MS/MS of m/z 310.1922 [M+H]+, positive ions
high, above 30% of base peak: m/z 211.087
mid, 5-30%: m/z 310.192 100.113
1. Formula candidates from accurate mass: C19H23N3O (+2.6 ppm), C11H27N5O3S (+4.7 ppm), C14H23F4N3 (+6.8 ppm); 15 CHNOPSFCl formulas within 10 ppm
2. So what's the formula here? C19H23N3O
3. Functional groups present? amide, aniline nitrogen, benzene ring, pyridine
4. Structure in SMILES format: CN(C(=O)c1ccccc1NCc1cccnc1)C1CCCC1
5. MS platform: Bruker timsTOF Pro 2
6. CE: 20 eV
7. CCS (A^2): 180.0
